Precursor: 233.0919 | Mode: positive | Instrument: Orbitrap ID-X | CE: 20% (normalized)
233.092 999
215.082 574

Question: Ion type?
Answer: [M+H]+
Question: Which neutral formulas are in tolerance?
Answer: C12H12N2O3 (-0.7 ppm), C9H16ClF3O (+1.9 ppm), C7H12F4N2O2 (+4.9 ppm); 8 CHNOPSFCl formulas within 5 ppm
Question: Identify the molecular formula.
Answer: C12H12N2O3
Question: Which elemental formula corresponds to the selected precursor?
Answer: C12H13N2O3+
Question: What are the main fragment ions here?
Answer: 215.082 C12H11N2O2+
Question: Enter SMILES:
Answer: COc1ccc(C)cc1-n1ccc(C(=O)O)n1
